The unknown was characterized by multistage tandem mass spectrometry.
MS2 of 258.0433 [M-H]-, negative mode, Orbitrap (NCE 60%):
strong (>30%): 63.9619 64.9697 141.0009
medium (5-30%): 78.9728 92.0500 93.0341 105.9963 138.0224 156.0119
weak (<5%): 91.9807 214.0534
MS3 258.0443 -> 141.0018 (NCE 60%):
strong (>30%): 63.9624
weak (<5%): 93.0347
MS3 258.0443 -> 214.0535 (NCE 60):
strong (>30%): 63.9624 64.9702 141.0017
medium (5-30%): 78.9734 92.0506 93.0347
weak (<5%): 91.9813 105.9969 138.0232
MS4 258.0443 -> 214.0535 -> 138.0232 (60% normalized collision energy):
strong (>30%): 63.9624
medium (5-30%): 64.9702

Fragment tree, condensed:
C10H12NO5S- -(C4H7NO3)-> C6H5O2S-
C10H12NO5S- -(CO2)-> C9H12NO3S- -(C6H4)-> C3H8NO3S-
- Formula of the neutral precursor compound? C10H13NO5S
- SMILES: COCCNS(=O)(=O)c1ccccc1C(=O)O
